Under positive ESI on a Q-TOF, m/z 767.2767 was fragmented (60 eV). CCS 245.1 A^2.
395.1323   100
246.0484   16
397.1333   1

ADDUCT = [2M+Na]+
NEUTRAL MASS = 372.1434
FORMULA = C18H20N4O5
FRAGMENTS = 395.1323 C18H20N4NaO5+, 246.0484 C9H9N3NaO4+
RDBE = 11
GROUPS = carboxylic acid, amide, lactam, methoxy, benzene ring, pyrazole
SMILES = O=C(Nc1ccn(CC(=O)O)n1)C1CC(=O)N(Cc2ccc(OC)cc2)C1
